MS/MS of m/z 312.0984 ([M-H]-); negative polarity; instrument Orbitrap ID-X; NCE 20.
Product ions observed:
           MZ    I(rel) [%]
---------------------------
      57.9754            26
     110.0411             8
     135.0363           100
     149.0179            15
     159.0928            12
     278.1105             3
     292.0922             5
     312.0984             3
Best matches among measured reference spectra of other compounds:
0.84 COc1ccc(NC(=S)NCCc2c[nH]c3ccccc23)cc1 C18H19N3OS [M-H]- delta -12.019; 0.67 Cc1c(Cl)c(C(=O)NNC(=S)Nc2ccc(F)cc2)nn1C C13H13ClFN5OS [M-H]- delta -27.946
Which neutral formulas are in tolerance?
C17H16FN3S (+2.5 ppm), C16H21ClFNS (-3.4 ppm), C9H21ClN5O3P (-4.4 ppm), C9H20FN5O2S2 (+4.6 ppm), C10H21Cl2N5O2 (-5.0 ppm); 23 CHNOPSFCl formulas within 5 ppm
Based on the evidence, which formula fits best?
C17H16FN3S
Which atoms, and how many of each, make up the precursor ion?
C17H15FN3S-
Product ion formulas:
292.0922 C17H14N3S-; 159.0928 C10H11N2-; 149.0179 C7H5N2S-; 110.0411 C6H5FN-; 57.9754 CNS-
Assigned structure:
Fc1ccccc1NC(=S)NCCc1c[nH]c2ccccc12
